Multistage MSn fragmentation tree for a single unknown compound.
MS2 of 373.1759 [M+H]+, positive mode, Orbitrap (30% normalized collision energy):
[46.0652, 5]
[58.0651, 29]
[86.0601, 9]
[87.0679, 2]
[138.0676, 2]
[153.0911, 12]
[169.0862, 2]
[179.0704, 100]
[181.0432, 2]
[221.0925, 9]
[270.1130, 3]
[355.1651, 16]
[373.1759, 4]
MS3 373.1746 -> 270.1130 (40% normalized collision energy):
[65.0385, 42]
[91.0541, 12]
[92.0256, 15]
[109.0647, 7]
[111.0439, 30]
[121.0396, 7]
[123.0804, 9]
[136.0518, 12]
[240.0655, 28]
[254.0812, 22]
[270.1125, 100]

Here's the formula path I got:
C20H25N2O5+ -(C4H9NO2)-> C16H16NO3+
- Candidate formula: C20H24N2O5
- Suggested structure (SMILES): COc1cc(C(=O)Nc2cccc(OCC(=O)N(C)C)c2)cc(OC)c1C
